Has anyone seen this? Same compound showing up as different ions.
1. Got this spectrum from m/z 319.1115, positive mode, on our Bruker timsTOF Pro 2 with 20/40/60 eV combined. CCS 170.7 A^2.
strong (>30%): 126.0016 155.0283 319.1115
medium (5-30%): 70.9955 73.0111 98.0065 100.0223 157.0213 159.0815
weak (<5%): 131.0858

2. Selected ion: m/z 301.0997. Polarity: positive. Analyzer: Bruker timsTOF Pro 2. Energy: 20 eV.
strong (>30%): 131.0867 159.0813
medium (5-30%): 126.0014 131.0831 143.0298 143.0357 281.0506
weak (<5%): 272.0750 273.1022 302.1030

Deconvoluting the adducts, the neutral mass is 318.1042 from 319.1115 as [M+H]+, 318.1030 from 301.0997 as [M+H-H2O]+.
Neutral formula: C16H18N2O3S. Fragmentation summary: from the [M+H-H2O]+ precursor, 272.0750 C15H14NO2S+, 159.0813 C11H11O+, 131.0867 C10H11+, 126.0014 C5H4NOS+. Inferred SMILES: c1cc(CC(CNC(=O)c2scnc2C)C(=O)O)ccc1C.
